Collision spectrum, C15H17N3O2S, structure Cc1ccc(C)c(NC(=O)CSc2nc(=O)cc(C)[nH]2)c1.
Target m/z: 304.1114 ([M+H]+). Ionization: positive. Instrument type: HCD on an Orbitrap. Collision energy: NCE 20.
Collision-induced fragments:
peak_list <- data.frame(Mz = c(183.022, 122.096, 155.027, 304.112),
  rel = c(100, 9, 8, 2))
